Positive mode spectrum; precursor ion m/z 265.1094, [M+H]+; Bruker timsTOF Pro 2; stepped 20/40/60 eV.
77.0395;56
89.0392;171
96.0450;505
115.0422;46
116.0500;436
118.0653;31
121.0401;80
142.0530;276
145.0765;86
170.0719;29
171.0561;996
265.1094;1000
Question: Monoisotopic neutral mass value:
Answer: 264.1011
Question: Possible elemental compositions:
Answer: C15H12N4O (+3.8 ppm), C11H18ClFN2O2 (-7.4 ppm), C12H16N4OS (-8.9 ppm); 23 CHNOPSFCl formulas within 10 ppm
Question: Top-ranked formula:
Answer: C15H12N4O
Question: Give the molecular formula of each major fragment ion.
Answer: 171.0561 C10H7N2O+, 145.0765 C9H9N2+, 142.0530 C9H6N2+, 121.0401 C6H5N2O+, 77.0395 C6H5+
Question: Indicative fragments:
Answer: 77.0395 = phenyl
Question: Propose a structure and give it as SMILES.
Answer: c1cc(NC(=O)c2ccn(-c3ccccc3)n2)ccn1
